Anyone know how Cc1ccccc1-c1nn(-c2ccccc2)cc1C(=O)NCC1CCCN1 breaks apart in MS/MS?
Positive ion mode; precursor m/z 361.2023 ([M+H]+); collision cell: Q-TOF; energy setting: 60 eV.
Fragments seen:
medium (5-30%) at m/z 117.0580, 103.0550, 116.0503, 261.1026, 206.0974, 158.0610, 179.0863.
tall (30-100%) at m/z 130.0663, 232.1001, 233.1082, 216.0820, 217.0886, 104.0504, 77.0395, 218.0861, 231.0925.
